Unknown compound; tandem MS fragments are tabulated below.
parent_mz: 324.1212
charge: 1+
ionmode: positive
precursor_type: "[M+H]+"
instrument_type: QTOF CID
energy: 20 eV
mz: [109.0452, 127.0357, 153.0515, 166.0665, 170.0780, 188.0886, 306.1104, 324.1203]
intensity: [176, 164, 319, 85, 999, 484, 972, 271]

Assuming [M+H]+, what neutral mass results? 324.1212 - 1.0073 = 323.1139 Da.
Of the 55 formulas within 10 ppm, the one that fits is C17H16F3NO2 (+1.9 ppm, RDBE 9).
Breaking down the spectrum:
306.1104 C17H15F3NO+, loss of water (H2O)
188.0886 C9H12F2NO+, loss of C8H5FO
170.0780 C9H10F2N+, loss of C8H7FO2
166.0665 C9H9FNO+, loss of C8H8F2O
153.0515 C9H7F2+, loss of C8H10FNO2
127.0357 C7H5F2+, loss of C10H12FNO2
109.0452 C7H6F+, loss of C10H11F2NO2; fluorobenzyl
Hence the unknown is O=C(Cc1ccccc1F)NCC(O)Cc1ccc(F)cc1F, corresponding to C17H16F3NO2.
